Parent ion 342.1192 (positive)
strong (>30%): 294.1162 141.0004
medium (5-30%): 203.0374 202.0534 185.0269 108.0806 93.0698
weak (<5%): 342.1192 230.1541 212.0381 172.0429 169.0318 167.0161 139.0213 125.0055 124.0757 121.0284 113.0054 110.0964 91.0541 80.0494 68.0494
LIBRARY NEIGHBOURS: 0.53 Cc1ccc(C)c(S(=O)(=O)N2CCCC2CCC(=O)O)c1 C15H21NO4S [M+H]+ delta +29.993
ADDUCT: [M+H]+
FORMULA: C16H23NO3S2
NEUTRAL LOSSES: CH4S (methanethiol) to 294.1162
SMILES: CCOc1ccccc1S(=O)(=O)N1C2CCC1CC(SC)C2
INSTRUMENT: Orbitrap ID-X
COLLISION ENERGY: 30% (normalized)
